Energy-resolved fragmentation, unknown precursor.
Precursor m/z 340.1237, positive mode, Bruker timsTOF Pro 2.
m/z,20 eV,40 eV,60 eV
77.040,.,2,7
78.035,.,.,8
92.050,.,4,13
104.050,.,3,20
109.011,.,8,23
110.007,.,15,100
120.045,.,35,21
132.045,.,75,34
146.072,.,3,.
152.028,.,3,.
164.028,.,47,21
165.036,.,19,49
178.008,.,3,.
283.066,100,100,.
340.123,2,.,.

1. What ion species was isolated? [M+H]+
2. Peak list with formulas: 283.066 C14H11N4OS+; 164.028 C7H6N3S+; 132.045 C8H6NO+; 120.045 C7H6NO+; 104.050 C7H6N+; 92.050 C6H6N+
3. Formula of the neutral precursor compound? C17H17N5OS
4. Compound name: N-cyclopropyl-4-({[3-(thiophen-2-yl)-1H-1,2,4-triazol-5-yl]methyl}amino)benzamide
5. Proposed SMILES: O=C(NC1CC1)c1ccc(NCc2nc(-c3cccs3)n[nH]2)cc1
